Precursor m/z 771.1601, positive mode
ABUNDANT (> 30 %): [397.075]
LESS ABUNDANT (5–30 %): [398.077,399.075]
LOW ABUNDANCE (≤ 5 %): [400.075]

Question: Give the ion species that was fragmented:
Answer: [2M+Na]+
Question: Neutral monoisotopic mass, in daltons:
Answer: 374.0849
Question: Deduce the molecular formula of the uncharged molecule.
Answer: C17H15FN4O3S
Question: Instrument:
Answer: Bruker timsTOF Pro 2
Question: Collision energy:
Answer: 40 eV
Question: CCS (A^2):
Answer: 249.3
